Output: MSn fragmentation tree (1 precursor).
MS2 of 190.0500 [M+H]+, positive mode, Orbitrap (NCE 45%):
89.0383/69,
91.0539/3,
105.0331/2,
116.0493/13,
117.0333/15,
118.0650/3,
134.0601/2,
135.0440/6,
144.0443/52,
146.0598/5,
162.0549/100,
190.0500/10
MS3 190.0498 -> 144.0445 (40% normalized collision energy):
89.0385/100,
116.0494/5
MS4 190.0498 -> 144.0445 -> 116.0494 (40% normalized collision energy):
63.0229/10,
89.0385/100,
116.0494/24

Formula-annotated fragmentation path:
C10H8NO3+ -(CH2O2)-> C9H6NO+ -(CO)-> C8H6N+
{"formula": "C10H7NO3", "smiles": "O=C(O)c1cc2ccccc2c(=O)[nH]1"}
